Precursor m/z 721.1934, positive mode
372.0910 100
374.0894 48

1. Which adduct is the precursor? [2M+Na]+
2. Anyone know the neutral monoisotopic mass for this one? 349.1016
3. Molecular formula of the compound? C17H20ClN3OS
4. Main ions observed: 372.0910 C17H20ClN3NaOS+
5. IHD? 9
6. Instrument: Bruker timsTOF Pro 2
7. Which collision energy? 20/40/60 eV combined
8. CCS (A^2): 263.4
